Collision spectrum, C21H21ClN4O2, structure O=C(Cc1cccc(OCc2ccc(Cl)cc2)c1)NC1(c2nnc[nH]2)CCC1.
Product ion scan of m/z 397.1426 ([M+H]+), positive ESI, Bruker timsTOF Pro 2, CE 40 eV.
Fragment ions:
MAJOR (> 30 %) | 122.072
MODERATE (5–30 %) | 125.016,231.058
MINOR (≤ 5 %) | 78.035,95.061,107.048,110.072,139.099
CCS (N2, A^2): 186.7
